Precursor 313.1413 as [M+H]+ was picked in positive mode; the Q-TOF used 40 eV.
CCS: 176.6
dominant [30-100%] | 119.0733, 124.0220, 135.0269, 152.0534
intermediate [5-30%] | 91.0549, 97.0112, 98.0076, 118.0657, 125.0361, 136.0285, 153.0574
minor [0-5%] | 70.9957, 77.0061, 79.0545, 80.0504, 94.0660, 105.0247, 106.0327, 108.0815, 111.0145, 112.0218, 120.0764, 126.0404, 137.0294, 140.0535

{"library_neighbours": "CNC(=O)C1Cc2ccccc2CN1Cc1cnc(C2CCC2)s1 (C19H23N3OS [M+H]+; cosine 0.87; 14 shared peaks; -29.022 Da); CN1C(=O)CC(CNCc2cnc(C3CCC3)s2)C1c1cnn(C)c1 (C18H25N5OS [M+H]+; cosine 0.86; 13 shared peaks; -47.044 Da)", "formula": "C15H24N2OS2", "precursor_ion": "C15H25N2OS2+", "fragments": "152.0534 C8H10NS+; 135.0269 C8H7S+; 124.0220 C6H6NS+; 98.0076 C4H4NS+; 97.0112 C5H5S+", "rdbe": "5", "smiles": "CC1(C)CCN(Cc2cnc(C3CCC3)s2)CCS1=O"}
